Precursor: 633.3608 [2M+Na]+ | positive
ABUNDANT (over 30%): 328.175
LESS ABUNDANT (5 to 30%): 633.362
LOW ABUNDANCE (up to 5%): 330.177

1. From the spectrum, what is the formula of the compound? C15H23N5O2
2. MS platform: Bruker timsTOF Pro 2
3. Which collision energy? 20 eV
4. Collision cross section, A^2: 241.6
